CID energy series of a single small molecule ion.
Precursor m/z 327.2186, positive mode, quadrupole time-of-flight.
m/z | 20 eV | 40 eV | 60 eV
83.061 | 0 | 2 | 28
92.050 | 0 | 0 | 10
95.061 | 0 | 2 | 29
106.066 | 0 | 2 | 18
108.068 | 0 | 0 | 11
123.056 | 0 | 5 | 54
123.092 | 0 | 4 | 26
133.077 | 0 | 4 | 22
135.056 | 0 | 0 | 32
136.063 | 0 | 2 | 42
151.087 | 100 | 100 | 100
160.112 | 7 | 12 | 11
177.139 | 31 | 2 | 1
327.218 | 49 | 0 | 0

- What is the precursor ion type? [M+H]+
- Predicted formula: C19H26N4O
- Report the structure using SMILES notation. Cc1n[nH]c(C(C)C)c1C(=O)NC1CCN(c2ccccc2)CC1
